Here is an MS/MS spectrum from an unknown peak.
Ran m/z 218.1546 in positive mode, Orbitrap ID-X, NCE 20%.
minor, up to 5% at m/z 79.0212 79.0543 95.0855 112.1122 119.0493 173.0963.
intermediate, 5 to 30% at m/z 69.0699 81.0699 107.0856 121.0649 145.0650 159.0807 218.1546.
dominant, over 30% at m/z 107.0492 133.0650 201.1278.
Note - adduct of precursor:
[M+H-H2O]+
Write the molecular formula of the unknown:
C14H21NO2
Assign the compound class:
Organooxygen compounds / Alcohols and polyols
Which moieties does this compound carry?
phenol; alcohol; primary amine; benzene ring
Report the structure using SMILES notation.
NCC(c1ccc(O)cc1)C1(O)CCCCC1
